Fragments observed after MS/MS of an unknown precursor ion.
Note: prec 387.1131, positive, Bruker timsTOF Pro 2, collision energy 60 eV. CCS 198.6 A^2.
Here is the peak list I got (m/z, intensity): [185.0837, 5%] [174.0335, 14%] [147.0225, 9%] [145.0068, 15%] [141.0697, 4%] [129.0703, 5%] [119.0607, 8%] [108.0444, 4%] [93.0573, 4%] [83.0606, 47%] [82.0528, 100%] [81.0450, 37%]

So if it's [M+H]+, the molecule itself is 387.1131 - 1.0073 = 386.1058 Da.
Formula: C18H18N4O4S, +2.5 ppm, RDBE 12 (one of 165 candidates at 10 ppm).
Observed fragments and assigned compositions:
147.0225 C4H7N2O2S+, loss of C14H12N2O2
145.0068 C4H5N2O2S+, loss of C14H14N2O2
141.0697 C11H9+, loss of C7H10N4O4S
119.0607 C7H7N2+, loss of C11H12N2O4S
83.0606 C4H7N2+, loss of C14H12N2O4S
82.0528 C4H6N2+, loss of C14H13N2O4S
81.0450 C4H5N2+, loss of C14H14N2O4S
Conclusion: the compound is Cn1cnc(S(=O)(=O)NCC(=O)Nc2ccc(Oc3ccccc3)cc2)c1, formula C18H18N4O4S.
